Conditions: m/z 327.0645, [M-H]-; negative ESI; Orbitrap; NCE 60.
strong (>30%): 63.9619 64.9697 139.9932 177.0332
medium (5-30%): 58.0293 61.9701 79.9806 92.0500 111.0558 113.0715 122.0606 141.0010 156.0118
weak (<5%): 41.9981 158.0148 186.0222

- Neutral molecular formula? C13H16N2O6S
- Proposed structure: COc1ccc(S(=O)(=O)NC2CC(=O)N(C)C2)cc1C(=O)O
